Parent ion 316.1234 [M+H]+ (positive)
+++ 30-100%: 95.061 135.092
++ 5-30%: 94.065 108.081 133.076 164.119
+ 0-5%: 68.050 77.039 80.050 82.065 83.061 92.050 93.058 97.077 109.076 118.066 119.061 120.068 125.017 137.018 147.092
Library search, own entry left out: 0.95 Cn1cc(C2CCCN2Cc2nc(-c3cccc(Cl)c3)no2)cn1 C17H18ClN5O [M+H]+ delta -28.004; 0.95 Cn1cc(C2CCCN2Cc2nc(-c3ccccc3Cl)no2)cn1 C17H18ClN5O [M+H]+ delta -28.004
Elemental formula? C15H17N5OS
Structure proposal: Cn1cc(C2CCCN2Cc2nc(-c3ccsc3)no2)cn1
MS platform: Bruker timsTOF Pro 2
Collision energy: 40 eV
CCS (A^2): 175.2
